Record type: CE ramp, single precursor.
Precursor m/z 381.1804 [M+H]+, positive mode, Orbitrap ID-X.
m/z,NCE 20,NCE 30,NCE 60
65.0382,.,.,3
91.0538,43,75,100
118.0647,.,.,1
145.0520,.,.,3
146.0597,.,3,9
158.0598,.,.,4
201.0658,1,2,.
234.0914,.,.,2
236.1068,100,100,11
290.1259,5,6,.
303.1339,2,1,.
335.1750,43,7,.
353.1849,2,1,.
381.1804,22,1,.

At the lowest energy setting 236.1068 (C16H14NO+) is the base peak; at the highest, 91.0538 (C7H7+) is.
{"formula": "C22H24N2O4", "smiles": "CC(C)C(NC(=O)Cn1ccc2ccc(OCc3ccccc3)cc21)C(=O)O"}
